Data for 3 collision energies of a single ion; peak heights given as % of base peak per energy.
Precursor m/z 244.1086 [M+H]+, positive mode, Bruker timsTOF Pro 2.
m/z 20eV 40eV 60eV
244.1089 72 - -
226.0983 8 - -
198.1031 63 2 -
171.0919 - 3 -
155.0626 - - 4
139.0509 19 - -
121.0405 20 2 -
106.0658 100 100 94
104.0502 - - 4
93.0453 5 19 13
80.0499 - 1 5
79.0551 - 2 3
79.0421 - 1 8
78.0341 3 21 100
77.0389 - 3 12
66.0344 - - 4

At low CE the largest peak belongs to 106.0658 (C7H8N+); by high CE, 78.0341 (C5H4N+) is largest.
- Which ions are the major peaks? 198.1031 C12H12N3+, 139.0509 C6H7N2O2+, 121.0405 C6H5N2O+, 106.0658 C7H8N+, 93.0453 C5H5N2+, 78.0341 C5H4N+, 77.0389 C6H5+
- Which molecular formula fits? C13H13N3O2
- Best-matching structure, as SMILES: CC(Nc1cccc(C(=O)O)n1)c1ccccn1
- Which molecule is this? 6-{[1-(pyridin-2-yl)ethyl]amino}pyridine-2-carboxylic acid
